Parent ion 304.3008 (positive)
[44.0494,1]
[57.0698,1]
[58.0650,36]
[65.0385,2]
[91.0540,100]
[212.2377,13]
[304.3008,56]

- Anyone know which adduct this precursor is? [M]+
- Determine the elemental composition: C21H38N+
- Assigned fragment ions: 212.2377 C14H30N+, 91.0540 C7H7+, 58.0650 C3H8N+
- Diagnostic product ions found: 91.0540 = benzyl/tropylium, 58.0650 = dimethyliminium
- Predicted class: Phenylmethylamines
- Report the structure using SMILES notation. CCCCCCCCCCCC[N+](C)(C)Cc1ccccc1
- Chemical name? Benzododecinium
- MS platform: Orbitrap ID-X
- Energy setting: NCE 20/45/60 merged
